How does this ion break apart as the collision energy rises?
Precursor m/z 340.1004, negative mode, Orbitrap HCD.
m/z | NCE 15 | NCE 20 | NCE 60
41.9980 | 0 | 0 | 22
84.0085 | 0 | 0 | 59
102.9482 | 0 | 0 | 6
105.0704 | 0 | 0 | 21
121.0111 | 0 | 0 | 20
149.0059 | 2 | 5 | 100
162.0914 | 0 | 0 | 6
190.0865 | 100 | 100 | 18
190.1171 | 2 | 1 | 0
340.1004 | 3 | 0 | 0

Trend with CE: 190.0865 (C11H12NO2-) dominant early, 149.0059 (C8H5OS-) dominant late.
- Adduct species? [M-H]-
- Assign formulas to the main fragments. 190.0865 C11H12NO2-; 149.0059 C8H5OS-; 121.0111 C7H5S-; 105.0704 C8H9-; 84.0085 C3H2NO2-; 41.9980 CNO-
- What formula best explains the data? C19H19NO3S
- What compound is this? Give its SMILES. c1(-c2csc(C(O)CNC(=O)c3ccc(C)cc3C)c2)ccco1
